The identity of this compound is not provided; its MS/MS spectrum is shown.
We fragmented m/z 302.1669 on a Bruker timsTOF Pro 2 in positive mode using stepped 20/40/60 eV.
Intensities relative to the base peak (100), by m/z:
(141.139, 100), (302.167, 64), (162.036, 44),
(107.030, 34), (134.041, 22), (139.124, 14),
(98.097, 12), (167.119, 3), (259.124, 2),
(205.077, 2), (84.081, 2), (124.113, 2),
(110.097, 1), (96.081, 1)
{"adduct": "[M+H]+", "neutral_mass": "301.1590", "precursor_ion": "C17H21FN3O+", "fragments": "162.036 C9H5FNO+, 141.139 C8H17N2+, 139.124 C8H15N2+, 134.041 C8H5FN+, 98.097 C6H12N+", "formula": "C17H20FN3O", "rdbe": "9", "groups": "amide; tertiary amine; benzene ring; indole; piperidine; piperazine; aryl fluoride", "smiles": "O=C(c1cc2c(F)cccc2[nH]1)N1CCN2CCCCC2C1"}
